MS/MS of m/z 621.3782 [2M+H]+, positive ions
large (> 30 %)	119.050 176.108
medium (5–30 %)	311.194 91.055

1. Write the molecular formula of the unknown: C17H24F2N2O
2. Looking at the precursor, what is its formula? C34H49F4N4O2+
3. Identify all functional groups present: amide, secondary amine, benzene ring
4. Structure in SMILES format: CCCNC(=O)c1cccc(CNC2CC(CF)(CF)C2)c1
5. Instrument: Bruker timsTOF Pro 2
6. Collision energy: 60 eV
7. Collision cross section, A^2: 244.8
